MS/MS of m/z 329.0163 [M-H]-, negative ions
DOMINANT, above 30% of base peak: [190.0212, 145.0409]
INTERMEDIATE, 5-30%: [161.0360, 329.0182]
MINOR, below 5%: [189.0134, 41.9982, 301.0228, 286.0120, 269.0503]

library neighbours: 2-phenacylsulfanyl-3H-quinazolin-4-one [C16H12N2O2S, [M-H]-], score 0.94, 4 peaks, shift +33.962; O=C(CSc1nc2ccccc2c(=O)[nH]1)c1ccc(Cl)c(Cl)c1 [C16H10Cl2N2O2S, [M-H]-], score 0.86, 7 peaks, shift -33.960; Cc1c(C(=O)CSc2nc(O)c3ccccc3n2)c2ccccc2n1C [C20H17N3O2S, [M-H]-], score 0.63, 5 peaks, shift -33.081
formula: C16H11ClN2O2S
precursor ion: C16H10ClN2O2S-
fragments: 190.0212 C9H6N2OS-; 145.0409 C8H5N2O-
rdbe: 12
smiles: O=C(CSc1nc(=O)c2ccccc2[nH]1)c1ccc(Cl)cc1
instrument: Orbitrap ID-X
collision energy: NCE 30%
